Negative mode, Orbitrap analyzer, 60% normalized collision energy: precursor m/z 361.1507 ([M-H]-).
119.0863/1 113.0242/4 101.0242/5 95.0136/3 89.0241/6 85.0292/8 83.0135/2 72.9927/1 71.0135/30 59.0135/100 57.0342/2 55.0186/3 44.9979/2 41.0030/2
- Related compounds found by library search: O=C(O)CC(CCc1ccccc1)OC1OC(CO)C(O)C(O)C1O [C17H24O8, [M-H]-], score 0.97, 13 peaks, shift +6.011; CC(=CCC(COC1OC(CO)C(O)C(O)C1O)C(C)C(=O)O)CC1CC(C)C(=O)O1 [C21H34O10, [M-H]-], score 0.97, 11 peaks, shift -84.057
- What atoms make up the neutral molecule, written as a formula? C16H26O9
- What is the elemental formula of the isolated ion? C16H25O9-
- Peak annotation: 101.0242 C4H5O3-; 89.0241 C3H5O3-; 85.0292 C4H5O2-; 71.0135 C3H3O2-; 59.0135 C2H3O2-
- What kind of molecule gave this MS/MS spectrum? Lipids and lipid-like molecules > Prenol lipids > Terpene glycosides
- In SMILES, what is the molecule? CC1=C(COC2OC(CO)C(O)C(O)C2O)C(C(CO)C(=O)O)CC1
